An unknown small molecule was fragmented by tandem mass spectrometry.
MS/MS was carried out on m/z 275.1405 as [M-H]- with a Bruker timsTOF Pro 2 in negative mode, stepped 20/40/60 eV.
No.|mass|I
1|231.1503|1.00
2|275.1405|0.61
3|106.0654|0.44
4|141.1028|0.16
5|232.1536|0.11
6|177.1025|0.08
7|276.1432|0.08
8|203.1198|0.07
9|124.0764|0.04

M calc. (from [M-H]-): 275.1405 + 1.0073 = 276.1478 Da
A 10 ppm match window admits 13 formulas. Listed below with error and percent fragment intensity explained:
C15H20N2O3 +1.4 ppm, 90%
C12H21FN2O4 -2.7 ppm, 86%
C13H25O4P -4.6 ppm, 54%
C9H21N6O2P +5.1 ppm, 90%
C8H17FN8O2 +7.0 ppm, 90%
Rather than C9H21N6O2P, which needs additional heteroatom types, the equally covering C15H20N2O3 is selected (+1.4 ppm, RDBE 7).
Identify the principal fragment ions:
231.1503 C14H19N2O-, loss of carbon dioxide (CO2)
203.1198 C12H15N2O-, loss of C3H4O2
177.1025 C10H13N2O-, loss of C5H6O2
141.1028 C7H13N2O-, loss of C8H6O2
124.0764 C7H10NO-, loss of C8H9NO2
106.0654 C7H8N-, loss of C8H11NO3
Fragment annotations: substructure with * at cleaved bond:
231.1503 *c1cc(C)cc(NC(=O)CN(C)C2CCC2)c1
177.1025 *c1cc(C)cc(NC(=O)CN(*)C)c1
141.1028 *NC(=O)CN(C)C1CCC1
124.0764 *C(=O)CN(C)C1CCC1
Taken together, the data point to C(C(=O)Nc1cc(C)cc(C(=O)O)c1)N(C)C1CCC1 (C15H20N2O3).
